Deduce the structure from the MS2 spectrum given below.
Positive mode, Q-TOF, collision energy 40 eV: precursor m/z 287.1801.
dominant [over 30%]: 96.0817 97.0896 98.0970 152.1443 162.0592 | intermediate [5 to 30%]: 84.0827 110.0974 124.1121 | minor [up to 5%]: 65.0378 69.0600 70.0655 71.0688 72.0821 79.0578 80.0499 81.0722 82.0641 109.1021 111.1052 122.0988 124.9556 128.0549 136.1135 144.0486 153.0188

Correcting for [M+H]+, the parent compound comes out at 287.1801 - 1.0073 = 286.1728 Da.
13 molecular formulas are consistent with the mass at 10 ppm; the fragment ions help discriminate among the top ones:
C9H21F3N6O -0.2 ppm, 48%
C12H20F2N6 +3.7 ppm, 92%
C14H26N2O2S +4.6 ppm, 94%
C11H22N6O3 -8.8 ppm, 82%
A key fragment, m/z 128.0549, matches C6H10NS+ derived from C14H26N2O2S and has no counterpart in C12H20F2N6.
Selected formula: C14H26N2O2S (error +4.6 ppm, RDBE 3).
Annotated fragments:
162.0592 C6H12NO2S+, loss of C8H15N
152.1443 C10H18N+, loss of C4H9NO2S
124.1121 C8H14N+, loss of C6H13NO2S
110.0974 C7H12N+, loss of C7H15NO2S
98.0970 C6H12N+, loss of C8H15NO2S
97.0896 C6H11N+, loss of C8H16NO2S
96.0817 C6H10N+, loss of C8H17NO2S
84.0827 C5H10N+, loss of C9H17NO2S
72.0821 C4H10N+, loss of C10H17NO2S
Cleavage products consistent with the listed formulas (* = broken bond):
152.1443 *CCCC(CC*)N1CCCC1
84.0827 *C(*)N1CCCC1
72.0821 *N1CCCC1
Result: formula C14H26N2O2S, SMILES O=S(=O)(CC1CC1)N1CCCC(N2CCCC2)CC1
